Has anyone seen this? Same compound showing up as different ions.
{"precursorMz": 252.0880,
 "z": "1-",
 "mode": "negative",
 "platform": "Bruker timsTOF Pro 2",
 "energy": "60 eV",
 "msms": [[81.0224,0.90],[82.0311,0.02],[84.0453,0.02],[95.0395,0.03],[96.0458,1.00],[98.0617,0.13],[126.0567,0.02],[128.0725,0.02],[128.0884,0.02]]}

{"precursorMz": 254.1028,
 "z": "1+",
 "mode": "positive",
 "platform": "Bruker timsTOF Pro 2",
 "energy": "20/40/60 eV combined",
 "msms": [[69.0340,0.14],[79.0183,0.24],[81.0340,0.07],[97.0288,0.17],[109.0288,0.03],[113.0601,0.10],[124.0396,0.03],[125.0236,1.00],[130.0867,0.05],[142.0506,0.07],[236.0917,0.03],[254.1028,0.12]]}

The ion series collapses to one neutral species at 253.0953 from 252.0880 as [M-H]-, 253.0955 from 254.1028 as [M+H]+.
1. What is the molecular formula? C12H15NO5
2. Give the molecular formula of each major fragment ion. from the [M+H]+ precursor, 125.0236 C6H5O3+, 113.0601 C6H9O2+, 97.0288 C5H5O2+, 79.0183 C5H3O+, 69.0340 C4H5O+
3. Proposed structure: O=C(CC1CCOC1)NCc1ccc(C(=O)O)o1
